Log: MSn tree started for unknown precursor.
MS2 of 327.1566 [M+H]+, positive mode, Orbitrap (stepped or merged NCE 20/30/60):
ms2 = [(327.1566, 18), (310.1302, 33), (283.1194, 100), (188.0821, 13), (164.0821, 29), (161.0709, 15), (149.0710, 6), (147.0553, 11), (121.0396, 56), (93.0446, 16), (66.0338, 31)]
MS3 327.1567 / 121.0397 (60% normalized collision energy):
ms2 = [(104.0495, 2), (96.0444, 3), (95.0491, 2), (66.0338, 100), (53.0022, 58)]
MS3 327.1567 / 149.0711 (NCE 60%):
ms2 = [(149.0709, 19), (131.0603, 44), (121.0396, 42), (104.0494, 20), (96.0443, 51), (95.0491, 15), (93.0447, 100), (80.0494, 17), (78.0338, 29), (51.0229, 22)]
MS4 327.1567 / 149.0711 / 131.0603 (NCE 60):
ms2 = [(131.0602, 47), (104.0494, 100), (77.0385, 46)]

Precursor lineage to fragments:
C16H19N6O2+, minus C10H14N4O gives C6H5N2O+
C16H19N6O2+, minus C8H10N4O gives C8H9N2O+, minus H2O gives C8H7N2+
1. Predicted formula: C16H18N6O2
2. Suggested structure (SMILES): Cc1ncncc1C(=O)N1CCN(c2ncccc2C(N)=O)CC1
